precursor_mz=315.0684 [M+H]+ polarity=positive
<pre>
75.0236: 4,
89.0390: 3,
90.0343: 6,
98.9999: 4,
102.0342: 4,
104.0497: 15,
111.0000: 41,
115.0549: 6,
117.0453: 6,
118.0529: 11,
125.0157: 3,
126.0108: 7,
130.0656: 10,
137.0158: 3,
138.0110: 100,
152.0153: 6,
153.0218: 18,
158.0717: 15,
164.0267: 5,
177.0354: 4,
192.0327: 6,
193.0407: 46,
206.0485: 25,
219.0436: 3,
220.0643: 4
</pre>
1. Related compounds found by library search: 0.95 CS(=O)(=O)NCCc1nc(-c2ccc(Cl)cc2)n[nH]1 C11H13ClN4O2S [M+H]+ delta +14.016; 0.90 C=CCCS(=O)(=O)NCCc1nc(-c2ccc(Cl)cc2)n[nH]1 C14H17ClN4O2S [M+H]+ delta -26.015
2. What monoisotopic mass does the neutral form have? 314.0604
3. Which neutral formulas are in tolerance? C12H15ClN4O2S (+2.2 ppm), C10H16F6S2 (+4.3 ppm), C11H19ClO6S (+6.5 ppm); 74 CHNOPSFCl formulas within 10 ppm
4. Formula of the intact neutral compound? C12H15ClN4O2S
5. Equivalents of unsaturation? 7
6. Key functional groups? sulfonamide; benzene ring; aryl chloride
7. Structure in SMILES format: CCS(=O)(=O)NCCc1nc(-c2ccc(Cl)cc2)n[nH]1
8. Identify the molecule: N-{2-[3-(4-chlorophenyl)-1H-1,2,4-triazol-5-yl]ethyl}ethane-1-sulfonamide
9. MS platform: Bruker timsTOF Pro 2
10. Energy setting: 60 eV
11. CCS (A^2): 169.9
